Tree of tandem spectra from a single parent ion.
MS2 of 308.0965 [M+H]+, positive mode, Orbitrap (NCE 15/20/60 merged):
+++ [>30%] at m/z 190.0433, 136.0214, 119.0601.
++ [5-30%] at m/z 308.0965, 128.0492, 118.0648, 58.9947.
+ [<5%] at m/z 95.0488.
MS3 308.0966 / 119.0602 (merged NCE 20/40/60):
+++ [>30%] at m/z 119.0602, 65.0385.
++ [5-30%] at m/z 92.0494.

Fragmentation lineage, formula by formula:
C16H14N5S+, minus C9H7N3S gives C7H7N2+
Question: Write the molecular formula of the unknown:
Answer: C16H13N5S
Question: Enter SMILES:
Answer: c1ccc(Nc2nnc(Cn3cnc4ccccc43)s2)cc1
